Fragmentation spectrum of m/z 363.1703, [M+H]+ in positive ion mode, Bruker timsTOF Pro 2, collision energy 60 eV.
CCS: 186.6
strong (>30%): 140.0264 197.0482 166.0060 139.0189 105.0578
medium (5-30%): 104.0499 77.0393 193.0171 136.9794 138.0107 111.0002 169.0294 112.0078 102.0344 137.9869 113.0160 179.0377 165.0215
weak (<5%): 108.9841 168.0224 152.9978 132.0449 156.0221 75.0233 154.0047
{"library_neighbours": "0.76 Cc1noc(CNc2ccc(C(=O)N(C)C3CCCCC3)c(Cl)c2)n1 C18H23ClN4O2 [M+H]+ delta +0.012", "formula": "C17H23ClN6O", "smiles": "CN(C(=O)c1ccc(NCc2nnnn2C)cc1Cl)C1CCCCC1", "name": "2-chloro-N-cyclohexyl-N-methyl-4-{[(1-methyl-1H-1,2,3,4-tetrazol-5-yl)methyl]amino}benzamide"}
